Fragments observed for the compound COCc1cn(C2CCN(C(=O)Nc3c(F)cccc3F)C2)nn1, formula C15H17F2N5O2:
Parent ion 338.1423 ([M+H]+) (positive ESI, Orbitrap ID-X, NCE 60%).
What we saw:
53.038  0.03
54.034  0.12
55.054  0.06
56.013  0.05
56.049  0.03
65.038  0.05
67.054  0.36
68.049  0.17
70.065  1.00
79.054  0.07
80.049  0.10
81.057  0.04
82.065  0.03
93.057  0.07
94.065  0.27
95.049  0.06
96.044  0.08
96.080  0.07
106.065  0.04
112.039  0.03
